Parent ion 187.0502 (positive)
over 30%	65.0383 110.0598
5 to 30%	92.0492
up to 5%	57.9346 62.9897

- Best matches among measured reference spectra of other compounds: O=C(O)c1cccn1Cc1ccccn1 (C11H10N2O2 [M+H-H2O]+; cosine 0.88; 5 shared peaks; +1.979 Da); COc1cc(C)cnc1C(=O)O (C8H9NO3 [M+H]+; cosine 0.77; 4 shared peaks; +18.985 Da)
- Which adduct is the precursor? [M+H-H2O]+
- Which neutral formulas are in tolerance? C10H8N2O3 (0.0 ppm), C8H10F2N2S (+1.0 ppm), C6H12F3O2P (+3.9 ppm), C5H11F3N2OS (-4.6 ppm); 6 CHNOPSFCl formulas within 5 ppm
- Top-ranked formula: C10H8N2O3
- What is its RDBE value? 8
- Predicted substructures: carboxylic acid; pyridine; pyrimidine
- What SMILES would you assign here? Cc1ccn2c(=O)c(C(=O)O)cnc2c1
- Name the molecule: 8-methyl-4-oxo-4H-pyrido[1,2-a]pyrimidine-3-carboxylic acid
- Which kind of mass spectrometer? Orbitrap ID-X
- CE: NCE 60%
